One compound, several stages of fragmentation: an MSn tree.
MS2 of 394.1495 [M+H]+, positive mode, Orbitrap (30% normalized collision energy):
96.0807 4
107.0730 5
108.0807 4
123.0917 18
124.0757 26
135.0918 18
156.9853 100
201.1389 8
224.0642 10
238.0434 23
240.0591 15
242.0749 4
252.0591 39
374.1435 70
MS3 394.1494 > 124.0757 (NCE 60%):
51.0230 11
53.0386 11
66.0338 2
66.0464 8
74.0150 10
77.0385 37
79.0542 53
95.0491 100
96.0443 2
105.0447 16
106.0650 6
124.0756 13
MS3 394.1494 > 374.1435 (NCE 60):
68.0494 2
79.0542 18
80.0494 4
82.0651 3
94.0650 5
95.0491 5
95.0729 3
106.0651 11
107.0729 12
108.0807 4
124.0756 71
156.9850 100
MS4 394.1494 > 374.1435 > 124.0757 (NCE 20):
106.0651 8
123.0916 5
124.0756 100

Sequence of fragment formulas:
C20H23ClF2N3O+ -(C13H13ClF2N2)-> C7H10NO+
C20H23ClF2N3O+ -(FH)-> C20H22ClFN3O+ -(C13H12ClFN2)-> C7H10NO+
Formula: C20H22ClF2N3O
Smiles: Cc1ccc(CNCC2(F)CCN(C(=O)c3ccc(F)c(Cl)c3)CC2)nc1
Name: Befiradol
